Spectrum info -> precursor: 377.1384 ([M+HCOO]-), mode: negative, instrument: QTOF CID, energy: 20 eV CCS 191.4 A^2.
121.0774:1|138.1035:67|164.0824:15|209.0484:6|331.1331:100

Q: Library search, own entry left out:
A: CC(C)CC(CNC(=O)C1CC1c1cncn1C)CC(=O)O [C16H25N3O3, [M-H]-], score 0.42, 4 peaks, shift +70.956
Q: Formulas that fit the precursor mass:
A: C17H21ClN4O (-0.6 ppm), C9H25ClN6O3S (+1.4 ppm), C16H25ClO5 (+3.4 ppm), C17H26ClFOS (+7.5 ppm); 58 CHNOPSFCl formulas within 10 ppm
Q: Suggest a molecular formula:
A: C17H21ClN4O
Q: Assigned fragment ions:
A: 331.1331 C17H20ClN4O-; 209.0484 C10H10ClN2O-; 164.0824 C8H10N3O-; 138.1035 C7H12N3-
Q: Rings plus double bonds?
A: 9
Q: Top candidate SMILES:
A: Cc1cc(CC(C)NC(=O)NC2CCc3c(Cl)cccc32)n[nH]1
Q: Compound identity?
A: 1-(4-chloro-2,3-dihydro-1H-inden-1-yl)-3-[1-(5-methyl-1H-pyrazol-3-yl)propan-2-yl]urea
